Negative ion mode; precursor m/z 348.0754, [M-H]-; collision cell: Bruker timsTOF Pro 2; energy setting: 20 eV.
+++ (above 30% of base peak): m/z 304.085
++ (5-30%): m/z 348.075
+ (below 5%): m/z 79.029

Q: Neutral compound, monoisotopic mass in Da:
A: 349.0829
Q: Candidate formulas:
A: C16H16ClN3O4 (-0.7 ppm), C15H21Cl2NO4 (-6.0 ppm), C10H22ClFN3O3PS (+9.9 ppm); 101 CHNOPSFCl formulas within 10 ppm
Q: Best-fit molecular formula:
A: C16H16ClN3O4
Q: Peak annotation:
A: 304.085 C15H15ClN3O2-; 79.029 C4H3N2-
Q: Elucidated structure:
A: COC(c1ccccc1Cl)C(C)NC(=O)c1cnc(C(=O)O)cn1
